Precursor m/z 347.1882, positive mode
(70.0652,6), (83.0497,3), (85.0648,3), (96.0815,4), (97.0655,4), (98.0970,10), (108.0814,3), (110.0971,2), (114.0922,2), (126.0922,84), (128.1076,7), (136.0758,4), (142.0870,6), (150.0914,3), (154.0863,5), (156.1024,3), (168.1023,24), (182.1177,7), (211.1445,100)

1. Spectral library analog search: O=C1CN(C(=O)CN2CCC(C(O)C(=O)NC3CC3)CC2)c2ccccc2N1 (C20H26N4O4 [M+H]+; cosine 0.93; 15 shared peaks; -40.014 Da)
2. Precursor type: [M+H]+
3. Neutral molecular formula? C18H23FN4O2
4. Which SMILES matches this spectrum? O=C(NC1CC1)C(O)C1CCN(Cc2nc3c(F)cccc3[nH]2)CC1
5. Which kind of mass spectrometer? Bruker timsTOF Pro 2
6. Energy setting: 40 eV
7. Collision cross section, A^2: 181.0
